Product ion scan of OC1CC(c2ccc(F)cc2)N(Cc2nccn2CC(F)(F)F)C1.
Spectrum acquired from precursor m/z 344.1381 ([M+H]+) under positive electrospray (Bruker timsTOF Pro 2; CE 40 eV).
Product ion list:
strong (>30%): 109.045 [C7H6F+] 147.061 149.077 163.048 176.088 194.098 [C11H13FNO+]
medium (5-30%): 72.044 [C3H6NO+] 135.061 151.048 [C5H6F3N2+] 159.062 164.087 [C10H11FN+]
weak (<5%): 123.061 [C8H8F+]
CCS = 171.0
